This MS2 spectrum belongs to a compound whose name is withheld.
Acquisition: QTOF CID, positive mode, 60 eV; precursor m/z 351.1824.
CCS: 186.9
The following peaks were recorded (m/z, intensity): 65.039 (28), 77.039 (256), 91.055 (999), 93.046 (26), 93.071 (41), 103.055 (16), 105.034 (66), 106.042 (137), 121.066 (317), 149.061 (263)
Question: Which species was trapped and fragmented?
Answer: [M+H]+
Question: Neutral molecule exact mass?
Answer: 350.1743
Question: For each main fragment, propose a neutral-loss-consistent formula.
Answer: 149.061 C9H9O2+; 121.066 C8H9O+; 105.034 C7H5O+; 91.055 C7H7+; 77.039 C6H5+
Question: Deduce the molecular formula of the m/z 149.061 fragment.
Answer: C9H9O2+
Question: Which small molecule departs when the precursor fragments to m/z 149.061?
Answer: C11H14N4
Question: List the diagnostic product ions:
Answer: 105.034 = benzoyl; 77.039 = phenyl
Question: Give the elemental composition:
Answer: C20H22N4O2
Question: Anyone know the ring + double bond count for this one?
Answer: 12
Question: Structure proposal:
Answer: c1ccn2c(C3CCN(C(=O)c4ccc(C)c(OC)c4)CC3)nnc2c1
